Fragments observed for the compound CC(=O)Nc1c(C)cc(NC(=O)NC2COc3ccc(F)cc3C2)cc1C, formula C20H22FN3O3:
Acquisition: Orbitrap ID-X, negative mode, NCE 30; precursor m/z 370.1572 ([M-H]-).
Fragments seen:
327.1531/0.07
220.1097/0.04
203.1193/0.05 <C12H15N2O->
177.1035/1.00 <C10H13N2O->
166.0674/0.10 <C9H9FNO->
125.0407/0.08 <C7H6FO->
111.0251/0.02 <C6H4FO->
41.9981/0.37 <CNO->
